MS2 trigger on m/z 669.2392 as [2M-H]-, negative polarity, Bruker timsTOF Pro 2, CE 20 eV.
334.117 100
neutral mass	335.1245
formula	C17H16F3N3O
